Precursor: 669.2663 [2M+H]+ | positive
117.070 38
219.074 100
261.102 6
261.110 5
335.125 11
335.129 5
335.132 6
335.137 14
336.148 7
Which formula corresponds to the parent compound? C18H17F3N2O
Sum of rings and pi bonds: 10
Which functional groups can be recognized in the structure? urea, benzene ring, trifluoromethyl
Give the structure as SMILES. O=C(NCc1ccc(C(F)(F)F)cc1)NC1CCc2ccccc21
Assigned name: 3-(2,3-dihydro-1H-inden-1-yl)-1-{[4-(trifluoromethyl)phenyl]methyl}urea
Instrument: Bruker timsTOF Pro 2
Energy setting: 40 eV
CCS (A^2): 252.1
